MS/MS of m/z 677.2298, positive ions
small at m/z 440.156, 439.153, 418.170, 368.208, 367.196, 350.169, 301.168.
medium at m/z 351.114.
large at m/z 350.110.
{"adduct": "[2M+Na]+", "formula": "C15H16F3N3O2", "precursor_ion": "C30H32F6N6NaO4+", "rdbe": "8", "instrument": "Bruker timsTOF Pro 2", "collision_energy": "40 eV", "ccs": "253.5"}
